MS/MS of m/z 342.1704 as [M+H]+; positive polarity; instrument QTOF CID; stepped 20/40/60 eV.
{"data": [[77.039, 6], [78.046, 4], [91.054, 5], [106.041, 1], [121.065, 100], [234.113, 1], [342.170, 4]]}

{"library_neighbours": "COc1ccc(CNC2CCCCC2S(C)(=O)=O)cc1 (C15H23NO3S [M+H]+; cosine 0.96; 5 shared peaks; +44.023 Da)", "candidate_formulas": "C20H23NO4 (+1.2 ppm), C12H28ClN5O2S (-6.2 ppm), C11H22F3N7S (+6.4 ppm), C20H24ClN3 (-8.1 ppm), C16H19N7O2 (+9.1 ppm); 41 CHNOPSFCl formulas within 10 ppm", "formula": "C20H23NO4", "precursor_ion": "C20H24NO4+", "smiles": "CCN(Cc1ccc(OC)cc1)C(=O)Cc1ccc2c(c1)OCCO2"}
